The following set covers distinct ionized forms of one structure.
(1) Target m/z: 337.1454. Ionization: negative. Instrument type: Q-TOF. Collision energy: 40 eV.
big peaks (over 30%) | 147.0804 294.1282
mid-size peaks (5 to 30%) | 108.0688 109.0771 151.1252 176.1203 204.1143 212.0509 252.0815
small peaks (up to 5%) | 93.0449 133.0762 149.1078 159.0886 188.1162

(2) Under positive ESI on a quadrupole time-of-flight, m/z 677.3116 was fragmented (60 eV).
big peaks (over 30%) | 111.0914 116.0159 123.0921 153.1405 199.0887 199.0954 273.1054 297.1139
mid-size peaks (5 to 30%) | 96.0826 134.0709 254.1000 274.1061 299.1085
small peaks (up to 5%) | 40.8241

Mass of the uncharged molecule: 338.1527 from 337.1454 as [M-H]-, 338.1522 from 677.3116 as [2M+H]+.
Question: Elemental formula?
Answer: C14H22N6O2S
Question: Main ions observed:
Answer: from the [M-H]- precursor, 151.1252 C9H15N2-; 133.0762 C8H9N2-; 109.0771 C6H9N2-; 108.0688 C6H8N2-
Question: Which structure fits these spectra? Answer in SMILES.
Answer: n1nnn(C2CC2)c1CS(=O)(=O)c1ncc(C(C)C)n1C(C)C
